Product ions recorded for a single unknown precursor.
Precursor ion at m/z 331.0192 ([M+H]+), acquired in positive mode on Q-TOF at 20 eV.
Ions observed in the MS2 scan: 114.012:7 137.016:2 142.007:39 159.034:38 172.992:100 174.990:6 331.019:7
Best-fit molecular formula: C12H12Cl2N4OS
Substructure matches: amide, thioether, benzene ring, aryl chloride
Please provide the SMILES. CC(NC(=O)CSc1nnc[nH]1)c1ccc(Cl)cc1Cl
